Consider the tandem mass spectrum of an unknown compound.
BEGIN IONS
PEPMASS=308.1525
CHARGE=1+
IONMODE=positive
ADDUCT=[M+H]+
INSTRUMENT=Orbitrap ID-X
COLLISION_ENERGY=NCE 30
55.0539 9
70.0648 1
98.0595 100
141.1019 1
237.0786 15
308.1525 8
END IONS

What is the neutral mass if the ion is [M+H]+? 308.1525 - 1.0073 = 307.1452 Da.
Mass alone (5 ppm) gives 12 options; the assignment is C16H22ClN3O, error +0.3 ppm, RDBE 7.
Working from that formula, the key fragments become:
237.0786 C12H14ClN2O+, loss of pyrrolidine (C4H9N)
98.0595 C5H8NO+, loss of C11H15ClN2
55.0539 C4H7+, loss of C12H16ClN3O
Confirmed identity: 1-(5-chloro-2-methylphenyl)-4-(1-pyrrolidinylcarbonyl)piperazine, C16H22ClN3O, Cc1ccc(Cl)cc1N1CCN(C(=O)N2CCCC2)CC1
